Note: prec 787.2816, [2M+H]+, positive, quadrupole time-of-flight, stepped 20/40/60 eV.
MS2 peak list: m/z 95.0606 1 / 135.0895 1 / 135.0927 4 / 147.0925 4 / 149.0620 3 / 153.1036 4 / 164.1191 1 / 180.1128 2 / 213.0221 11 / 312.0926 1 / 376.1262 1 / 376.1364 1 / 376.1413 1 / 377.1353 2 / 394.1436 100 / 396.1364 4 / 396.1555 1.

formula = C18H23N3O5S
fragments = 153.1036 C8H13N2O+, 147.0925 C9H11N2+, 135.0927 C8H11N2+
smiles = Cn1cc(C2CN(S(=O)(=O)c3ccc4c(c3)OCCCO4)CC2CO)cn1
